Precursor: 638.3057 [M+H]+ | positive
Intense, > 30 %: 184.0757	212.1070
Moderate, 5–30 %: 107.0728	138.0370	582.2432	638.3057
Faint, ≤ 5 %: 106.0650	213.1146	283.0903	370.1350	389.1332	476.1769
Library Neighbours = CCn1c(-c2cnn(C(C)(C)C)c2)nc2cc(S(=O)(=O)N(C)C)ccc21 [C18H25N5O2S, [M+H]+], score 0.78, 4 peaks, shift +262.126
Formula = C38H43N3O4S
Precursor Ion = C38H44N3O4S+
Fragments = 582.2432 C34H36N3O4S+; 212.1070 C14H14NO+; 184.0757 C12H10NO+; 107.0728 C7H9N+
Rdbe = 19
Name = Fiboflapon
Smiles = CCOc1ccc(-c2ccc(Cn3c(CC(C)(C)C(=O)O)c(SC(C)(C)C)c4cc(OCc5ccc(C)cn5)ccc43)cc2)cn1
Instrument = Orbitrap ID-X
Collision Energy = NCE 20/30/60 merged
